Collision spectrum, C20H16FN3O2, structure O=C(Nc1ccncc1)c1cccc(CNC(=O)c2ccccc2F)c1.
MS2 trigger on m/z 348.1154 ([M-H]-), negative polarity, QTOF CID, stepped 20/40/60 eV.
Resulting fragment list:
x: [348.1163, 252.0788, 224.0833, 197.0725, 132.0460, 119.0260, 95.0309, 75.0248]
relInt: [100, 65, 11, 10, 4, 5, 8, 5]
ion: ["C20H15FN3O2-", "C14H10N3O2-", "C13H10N3O-", "C12H9N2O-", "C8H6NO-", null, "C6H4F-", null]
